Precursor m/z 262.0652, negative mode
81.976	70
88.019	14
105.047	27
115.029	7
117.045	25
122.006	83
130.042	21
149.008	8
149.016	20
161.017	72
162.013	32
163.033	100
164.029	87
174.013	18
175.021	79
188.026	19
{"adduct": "[M-H]-", "neutral_mass": "263.0728", "formula": "C12H13N3O2S", "fragments": "164.029 C7H6N3S-; 163.033 C8H7N2S-; 162.013 C7H4N3S-; 161.017 C8H5N2S-; 149.016 C7H5N2S-", "rdbe": "8", "smiles": "Cc1cc2c(N3CCCC3C(=O)O)ncnc2s1", "instrument": "Bruker timsTOF Pro 2", "collision_energy": "60 eV", "ccs": "161.1"}
